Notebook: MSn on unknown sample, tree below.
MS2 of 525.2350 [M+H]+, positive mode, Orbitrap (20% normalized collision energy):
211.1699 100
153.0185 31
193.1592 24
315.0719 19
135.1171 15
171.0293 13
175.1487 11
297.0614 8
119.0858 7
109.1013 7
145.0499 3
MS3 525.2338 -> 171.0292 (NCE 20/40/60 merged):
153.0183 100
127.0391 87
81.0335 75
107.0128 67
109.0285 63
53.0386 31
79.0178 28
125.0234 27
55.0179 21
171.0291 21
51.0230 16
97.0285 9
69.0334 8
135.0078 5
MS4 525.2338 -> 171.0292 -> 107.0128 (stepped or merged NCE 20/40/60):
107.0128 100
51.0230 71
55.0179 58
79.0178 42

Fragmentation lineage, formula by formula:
C26H37O11+ -(C19H30O6)-> C7H7O5+ -(CH4O3)-> C6H3O2+
Molecular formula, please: C26H36O11. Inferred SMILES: C1(CCC(C)OC2OC(COC(=O)c3cc(O)c(O)c(O)c3)C(O)C(O)C2O)C(C)=CC(=O)CC1(C)C.
